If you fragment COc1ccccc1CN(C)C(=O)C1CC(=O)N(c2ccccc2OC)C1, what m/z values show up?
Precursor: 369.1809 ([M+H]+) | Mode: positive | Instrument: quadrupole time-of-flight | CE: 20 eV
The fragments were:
s >30% | 369.1812 [C21H25N2O4+]	234.1132 [C13H16NO3+]	136.0761 [C8H10NO+]	121.0651 [C8H9O+]
m 5-30% | 261.1244 [C14H17N2O3+]	256.1341	91.0546 [C7H7+]
